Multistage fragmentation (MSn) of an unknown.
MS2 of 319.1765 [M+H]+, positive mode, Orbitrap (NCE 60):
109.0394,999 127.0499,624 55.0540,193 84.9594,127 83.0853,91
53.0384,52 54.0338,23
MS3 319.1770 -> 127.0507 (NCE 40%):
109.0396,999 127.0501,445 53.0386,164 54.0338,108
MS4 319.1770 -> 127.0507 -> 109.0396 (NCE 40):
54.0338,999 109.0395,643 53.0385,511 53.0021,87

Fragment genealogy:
C16H23N4O3+ -(C11H16N2O)-> C5H7N2O2+ -(H2O)-> C5H5N2O+
1. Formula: C16H22N4O3
2. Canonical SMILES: Cc1cc(C(=O)NC2CCC(=O)NC2=O)nn1C1CCCCC1
